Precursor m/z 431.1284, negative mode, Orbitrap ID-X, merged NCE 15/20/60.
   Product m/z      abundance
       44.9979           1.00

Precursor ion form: [M+HCOO]-. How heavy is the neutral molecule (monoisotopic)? 386.1300. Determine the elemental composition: C20H22N2O4S. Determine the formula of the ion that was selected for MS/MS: C21H23N2O6S-. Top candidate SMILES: CCOc1ccc(C(CO)N(C)S(=O)(=O)c2cccc3cnccc23)cc1. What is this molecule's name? N-[1-(4-ethoxyphenyl)-2-hydroxyethyl]-N-methylisoquinoline-5-sulfonamide.
